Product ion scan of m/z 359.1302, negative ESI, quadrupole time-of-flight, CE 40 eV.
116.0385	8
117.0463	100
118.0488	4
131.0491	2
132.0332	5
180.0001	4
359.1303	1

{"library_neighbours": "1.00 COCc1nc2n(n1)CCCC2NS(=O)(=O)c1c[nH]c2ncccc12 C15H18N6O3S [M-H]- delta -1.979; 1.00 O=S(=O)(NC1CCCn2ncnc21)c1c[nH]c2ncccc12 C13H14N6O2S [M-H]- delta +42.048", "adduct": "[M-H]-", "candidate_formulas": "C16H20N6O2S (+1.8 ppm), C13H18F6N4O (-2.8 ppm), C21H22F2OS (+4.3 ppm), C14H30Cl2N2O2S (-8.4 ppm); 90 CHNOPSFCl formulas within 10 ppm", "formula": "C16H20N6O2S", "smiles": "CC(C)c1nc2n(n1)CCCC2NS(=O)(=O)c1c[nH]c2ncccc12"}
